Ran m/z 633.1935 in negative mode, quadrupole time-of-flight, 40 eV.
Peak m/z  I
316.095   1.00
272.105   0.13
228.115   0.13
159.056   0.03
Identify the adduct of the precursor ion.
[2M-H]-
What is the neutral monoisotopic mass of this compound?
317.1012
Which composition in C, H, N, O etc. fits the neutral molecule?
C15H15N3O5
What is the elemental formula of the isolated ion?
C30H29N6O10-
Which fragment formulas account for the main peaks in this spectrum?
316.095 C15H14N3O5-, 272.105 C14H14N3O3-, 228.115 C13H14N3O-
Give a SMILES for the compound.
Cc1ccn2c(=O)c(C(=O)N3CCOC(C(=O)O)C3)cnc2c1
